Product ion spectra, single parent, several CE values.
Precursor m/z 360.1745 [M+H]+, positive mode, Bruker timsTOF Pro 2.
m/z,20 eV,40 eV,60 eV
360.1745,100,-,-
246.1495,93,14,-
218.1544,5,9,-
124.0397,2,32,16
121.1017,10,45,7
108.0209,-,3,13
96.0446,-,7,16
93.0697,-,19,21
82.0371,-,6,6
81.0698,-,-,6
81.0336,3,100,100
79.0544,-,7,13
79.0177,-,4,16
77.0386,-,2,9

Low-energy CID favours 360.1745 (C19H26N3O2S+), whereas high-energy CID favours 81.0336 (C5H5O+).
Major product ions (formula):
246.1495 C15H20NO2+; 124.0397 C6H6NO2+; 121.1017 C9H13+; 96.0446 C5H6NO+; 93.0697 C7H9+; 81.0336 C5H5O+; 79.0544 C6H7+; 79.0177 C5H3O+
Empirical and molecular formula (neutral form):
C19H25N3O2S
SMILES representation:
CC(NC(=O)c1ccc(CSc2nccn2C)o1)C1CC2CCC1C2
